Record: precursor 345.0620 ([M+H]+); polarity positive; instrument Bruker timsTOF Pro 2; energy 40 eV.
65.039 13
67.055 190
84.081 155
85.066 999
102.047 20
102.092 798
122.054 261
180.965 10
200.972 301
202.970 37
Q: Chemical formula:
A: C14H18BrFN2O2
Q: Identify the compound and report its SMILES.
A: Brc1ccc(F)c(CCNC(=O)NC2CCCOC2)c1
Q: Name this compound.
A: 3-[2-(5-bromo-2-fluorophenyl)ethyl]-1-(oxan-3-yl)urea
